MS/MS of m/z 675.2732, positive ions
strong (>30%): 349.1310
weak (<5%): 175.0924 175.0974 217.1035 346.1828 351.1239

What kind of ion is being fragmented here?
[2M+Na]+
Exact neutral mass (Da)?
326.1413
Identify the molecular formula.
C14H22N4O3S
SMILES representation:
O=C(CS(=O)(=O)C1CCCC1)N1CCCC(n2cncn2)C1
MS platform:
Bruker timsTOF Pro 2
Collision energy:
20/40/60 eV combined
Collision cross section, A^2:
242.4
